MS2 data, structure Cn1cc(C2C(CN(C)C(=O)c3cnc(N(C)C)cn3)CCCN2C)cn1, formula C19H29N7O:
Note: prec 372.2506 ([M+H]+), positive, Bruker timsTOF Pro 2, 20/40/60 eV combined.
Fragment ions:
[80.0385, 87] "C4H4N2+"|[94.0657, 31] "C6H8N+"|[95.0614, 603] "C5H7N2+"
[108.0816, 47] "C7H10N+"|[110.0973, 99] "C7H12N+"|[119.0616, 24] "C7H7N2+"
[120.0689, 27] "C7H8N2+"|[122.0721, 160] "C6H8N3+"|[135.0925, 376] "C8H11N2+"
[149.1081, 65] "C9H13N2+"|[150.0669, 957] "C7H8N3O+"|[161.1082, 56] "C10H13N2+"
[192.1503, 999] "C11H18N3+"|[193.1169, 404]|[194.1120, 25]
[313.2146, 44] "C17H25N6+"|[329.2091, 28] "C17H25N6O+"|[341.2095, 39] "C18H25N6O+"
[354.2411, 71] "C19H28N7+"|[372.2514, 482] "C19H30N7O+"
CCS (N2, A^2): 197.3
